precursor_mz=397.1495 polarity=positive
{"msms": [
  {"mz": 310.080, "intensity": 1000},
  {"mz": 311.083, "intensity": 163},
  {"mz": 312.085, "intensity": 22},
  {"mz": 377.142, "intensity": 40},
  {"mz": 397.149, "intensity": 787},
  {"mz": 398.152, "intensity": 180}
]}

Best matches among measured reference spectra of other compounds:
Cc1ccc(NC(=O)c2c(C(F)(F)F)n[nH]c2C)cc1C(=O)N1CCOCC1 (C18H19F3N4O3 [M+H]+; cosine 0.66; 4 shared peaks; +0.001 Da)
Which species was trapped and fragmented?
[M+H]+
Enter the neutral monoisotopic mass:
396.1409
Candidate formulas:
C15H28F4O3S2 (+1.6 ppm), C18H19F3N4O3 (+3.3 ppm), C18H27F3O2S2 (+4.5 ppm), C16H29Cl2F3O3 (-6.0 ppm), C21H16N8O (-6.3 ppm); 146 CHNOPSFCl formulas within 10 ppm
Best-fit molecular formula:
C18H19F3N4O3
Annotated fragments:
377.142 C18H19F2N4O3+; 310.080 C14H11F3N3O2+
Which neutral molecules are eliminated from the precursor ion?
FH (hydrogen fluoride) to 377.142, C4H9NO (morpholine) to 310.080
Report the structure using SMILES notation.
Cc1ccc(NC(=O)c2cnn(C)c2C(F)(F)F)cc1C(=O)N1CCOCC1
Which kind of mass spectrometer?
Bruker timsTOF Pro 2
CE:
20 eV
CCS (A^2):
192.4
